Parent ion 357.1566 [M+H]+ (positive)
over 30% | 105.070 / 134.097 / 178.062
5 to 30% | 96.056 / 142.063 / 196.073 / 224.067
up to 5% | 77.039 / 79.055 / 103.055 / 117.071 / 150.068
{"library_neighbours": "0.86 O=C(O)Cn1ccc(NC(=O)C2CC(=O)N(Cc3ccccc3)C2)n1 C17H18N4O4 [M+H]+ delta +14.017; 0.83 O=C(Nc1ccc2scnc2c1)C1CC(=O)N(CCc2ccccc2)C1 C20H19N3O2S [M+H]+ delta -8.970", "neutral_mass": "356.1485", "candidate_formulas": "C11H17F5N8 (-0.9 ppm), C14H27F2N2O2PS (-1.6 ppm), C16H25N2O5P (-2.2 ppm), C18H20N4O4 (+2.4 ppm); 68 CHNOPSFCl formulas within 10 ppm", "formula": "C18H20N4O4", "precursor_ion": "C18H21N4O4+", "diagnostic_ions": "77.039 = phenyl", "smiles": "C(=O)(Nc1ccn(CC(=O)O)n1)C1CC(=O)N(CCc2ccccc2)C1", "name": "2-{3-[5-oxo-1-(2-phenylethyl)pyrrolidine-3-amido]-1H-pyrazol-1-yl}acetic acid", "instrument": "Bruker timsTOF Pro 2", "collision_energy": "40 eV", "ccs": "182.2"}
